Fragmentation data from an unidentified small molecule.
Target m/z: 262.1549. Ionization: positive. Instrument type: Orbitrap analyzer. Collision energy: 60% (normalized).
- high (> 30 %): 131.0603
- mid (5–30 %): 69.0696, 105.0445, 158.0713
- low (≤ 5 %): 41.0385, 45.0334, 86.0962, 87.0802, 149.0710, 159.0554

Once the [M+H]+ adduct is accounted for, M = 262.1549 - 1.0073 = 261.1476 Da.
Candidate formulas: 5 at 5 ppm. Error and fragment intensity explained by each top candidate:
C14H19N3O2 -0.4 ppm, 100%
C9H20ClN7 +2.9 ppm, 13%
C7H19N9S -3.0 ppm, 8%
C11H20FN3O3 -4.8 ppm, 12%
Discriminating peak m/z 45.0334: C14H19N3O2 explains as C2H5O+; C9H20ClN7 has no candidate.
Best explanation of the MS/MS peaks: C14H19N3O2 (-0.4 ppm, RDBE 7).
Fragment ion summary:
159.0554 C9H7N2O+, loss of C5H13NO
158.0713 C9H8N3+, loss of C5H12O2
131.0603 C8H7N2+, loss of C6H13NO2
69.0696 C5H9+, loss of C9H11N3O2
So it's CC(O)C(C)(C)NC(=O)Cc1cn2ccccc2n1, which fits C14H19N3O2.
